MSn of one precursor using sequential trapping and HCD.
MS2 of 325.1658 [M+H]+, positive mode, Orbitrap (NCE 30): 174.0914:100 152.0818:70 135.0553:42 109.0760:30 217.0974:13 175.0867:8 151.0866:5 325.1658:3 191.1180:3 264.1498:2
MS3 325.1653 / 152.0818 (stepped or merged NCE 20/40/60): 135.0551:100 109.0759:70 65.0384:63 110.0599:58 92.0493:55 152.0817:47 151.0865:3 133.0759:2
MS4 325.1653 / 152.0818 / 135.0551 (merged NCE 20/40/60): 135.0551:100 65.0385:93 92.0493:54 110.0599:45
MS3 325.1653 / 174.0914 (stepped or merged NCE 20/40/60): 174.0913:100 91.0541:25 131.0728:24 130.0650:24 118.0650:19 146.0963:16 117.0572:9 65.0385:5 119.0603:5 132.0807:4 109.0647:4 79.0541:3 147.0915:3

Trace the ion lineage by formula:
C18H21N4O2+, minus C11H11NO gives C7H10N3O+, minus H3N gives C7H7N2O+
C18H21N4O2+, minus C7H9N3O gives C11H12NO+
Formula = C18H20N4O2
Smiles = Cc1ccc(N2CC(NC(=O)Nc3cccc(C)n3)CC2=O)cc1
